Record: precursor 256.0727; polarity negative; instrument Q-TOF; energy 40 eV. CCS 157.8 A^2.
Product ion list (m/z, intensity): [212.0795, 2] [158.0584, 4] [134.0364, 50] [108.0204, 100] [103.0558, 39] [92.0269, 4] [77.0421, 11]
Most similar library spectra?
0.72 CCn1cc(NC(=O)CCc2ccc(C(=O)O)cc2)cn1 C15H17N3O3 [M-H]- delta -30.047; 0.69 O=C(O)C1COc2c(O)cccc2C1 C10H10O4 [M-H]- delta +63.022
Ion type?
[M-H]-
Proposed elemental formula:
C13H11N3O3
Write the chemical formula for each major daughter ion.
134.0364 C6H4N3O-; 108.0204 C4H2N3O-; 103.0558 C8H7-; 92.0269 C4H2N3-
Proper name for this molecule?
1-oxo-N-(1H-pyrazol-4-yl)-3,4-dihydro-1H-2-benzopyran-3-carboxamide
Canonical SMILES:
O=C1OC(C(=O)Nc2cn[nH]c2)Cc2ccccc21
